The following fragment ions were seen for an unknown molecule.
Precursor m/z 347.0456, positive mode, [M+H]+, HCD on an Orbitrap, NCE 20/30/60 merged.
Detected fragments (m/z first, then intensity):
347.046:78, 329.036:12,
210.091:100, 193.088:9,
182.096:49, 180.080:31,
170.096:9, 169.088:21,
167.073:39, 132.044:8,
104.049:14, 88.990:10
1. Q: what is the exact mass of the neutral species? 346.0388
2. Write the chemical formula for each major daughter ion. 210.091 C14H12NO+, 182.096 C13H12N+, 180.080 C13H10N+, 169.088 C12H11N+, 167.073 C12H9N+
3. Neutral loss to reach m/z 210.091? C2HCl2N3
4. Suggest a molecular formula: C16H12Cl2N4O
5. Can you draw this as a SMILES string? O=C(Cn1nc(Cl)nc1Cl)N(c1ccccc1)c1ccccc1
